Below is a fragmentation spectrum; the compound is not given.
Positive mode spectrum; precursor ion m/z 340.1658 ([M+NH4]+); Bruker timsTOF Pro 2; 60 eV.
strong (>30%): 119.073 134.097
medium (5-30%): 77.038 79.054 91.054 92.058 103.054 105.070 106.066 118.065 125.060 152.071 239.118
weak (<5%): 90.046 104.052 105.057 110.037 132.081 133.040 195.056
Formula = C19H18N2O3
Smiles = CCOC(=O)C(NC(=O)c1cccc2cc[nH]c12)c1ccccc1
